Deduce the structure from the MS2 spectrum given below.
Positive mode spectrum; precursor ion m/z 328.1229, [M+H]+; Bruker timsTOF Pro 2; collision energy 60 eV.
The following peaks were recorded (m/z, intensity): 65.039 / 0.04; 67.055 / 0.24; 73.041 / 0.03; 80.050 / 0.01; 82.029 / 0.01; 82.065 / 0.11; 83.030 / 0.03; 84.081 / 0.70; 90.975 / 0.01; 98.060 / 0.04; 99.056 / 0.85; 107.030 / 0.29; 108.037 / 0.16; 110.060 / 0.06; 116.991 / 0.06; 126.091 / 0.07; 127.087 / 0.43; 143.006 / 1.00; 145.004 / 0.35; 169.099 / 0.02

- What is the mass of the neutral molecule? 327.1150
- Molecular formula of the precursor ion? C15H20ClFN3O2+
- Which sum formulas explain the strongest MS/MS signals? 143.006 C7H5ClF+; 99.056 C4H7N2O+; 84.081 C5H10N+
- m/z 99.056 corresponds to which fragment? C4H7N2O+
- what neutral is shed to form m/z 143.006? C8H15N3O2
- Which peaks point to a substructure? 84.081 = tetrahydropyridinium (piperidine type)
- Which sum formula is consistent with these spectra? C15H19ClFN3O2
- Rings/DBs: 7
- Groups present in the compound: amide; urea; benzene ring; piperidine; aryl fluoride; aryl chloride
- Structural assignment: CC(=O)NC1CCN(C(=O)NCc2ccc(F)c(Cl)c2)CC1
